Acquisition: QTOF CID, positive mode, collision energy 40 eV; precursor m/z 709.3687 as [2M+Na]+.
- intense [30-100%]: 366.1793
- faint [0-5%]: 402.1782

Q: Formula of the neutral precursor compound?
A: C19H25N3O3
Q: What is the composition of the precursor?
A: C38H50N6NaO6+
Q: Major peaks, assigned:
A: 366.1793 C19H25N3NaO3+
